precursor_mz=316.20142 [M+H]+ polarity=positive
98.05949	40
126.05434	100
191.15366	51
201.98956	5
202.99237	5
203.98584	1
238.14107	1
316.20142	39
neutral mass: 315.1947
candidate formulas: C18H25N3O2 (-1.7 ppm), C9H27FN7O2P (-2.0 ppm), C13H25F4N3O (+2.4 ppm), C11H25N9S (-3.9 ppm), C13H28F3N3S (-4.6 ppm); 10 CHNOPSFCl formulas within 5 ppm
formula: C18H25N3O2
fragments: 191.15366 C12H19N2+, 126.05434 C6H8NO2+, 98.05949 C5H8NO+
smiles: Cc1cccc(C)c1N1CCN(C(=O)CN2CCCC2=O)CC1
instrument: Orbitrap ID-X
collision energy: NCE 20
